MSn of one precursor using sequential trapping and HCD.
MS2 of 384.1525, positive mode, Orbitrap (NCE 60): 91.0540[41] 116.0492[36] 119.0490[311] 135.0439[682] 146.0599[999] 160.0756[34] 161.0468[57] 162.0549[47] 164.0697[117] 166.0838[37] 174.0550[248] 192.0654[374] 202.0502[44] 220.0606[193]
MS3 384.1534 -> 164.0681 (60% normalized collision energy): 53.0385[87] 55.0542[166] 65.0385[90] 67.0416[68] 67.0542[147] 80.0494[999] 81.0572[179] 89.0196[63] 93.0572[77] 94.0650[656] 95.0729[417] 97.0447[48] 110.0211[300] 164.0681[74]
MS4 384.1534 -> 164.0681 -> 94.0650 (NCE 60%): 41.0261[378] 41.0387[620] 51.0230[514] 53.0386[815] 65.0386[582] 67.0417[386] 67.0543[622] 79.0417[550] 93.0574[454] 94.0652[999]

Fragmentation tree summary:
C18H21F3N3O3+ -(C11H12N2O3)-> C7H9F3N+ -(CHF3)-> C6H8N+
1. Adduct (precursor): [M+H]+
2. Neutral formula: C18H20F3N3O3
3. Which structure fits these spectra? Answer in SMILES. COc1ccc(-c2ocnc2C(=O)NCC2CCN(CC(F)(F)F)C2)cc1
